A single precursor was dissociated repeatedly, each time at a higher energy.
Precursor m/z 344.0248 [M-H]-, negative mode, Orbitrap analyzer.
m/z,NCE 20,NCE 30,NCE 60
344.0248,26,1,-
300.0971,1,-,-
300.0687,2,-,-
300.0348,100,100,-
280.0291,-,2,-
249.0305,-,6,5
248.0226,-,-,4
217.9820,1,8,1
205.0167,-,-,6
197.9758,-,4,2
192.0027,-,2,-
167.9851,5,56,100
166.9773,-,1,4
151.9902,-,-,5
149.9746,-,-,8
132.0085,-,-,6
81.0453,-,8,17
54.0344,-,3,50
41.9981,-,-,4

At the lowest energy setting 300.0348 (C12H9ClF2N3O2-) is the base peak; at the highest, 167.9851 (C7H3ClNO2-) is.
1. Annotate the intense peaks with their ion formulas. 300.0348 C12H9ClF2N3O2-; 167.9851 C7H3ClNO2-; 81.0453 C4H5N2-
2. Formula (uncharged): C13H10ClF2N3O4
3. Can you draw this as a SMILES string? Cn1ncc(C(=O)O)c1C(=O)Nc1ccc(OC(F)F)c(Cl)c1
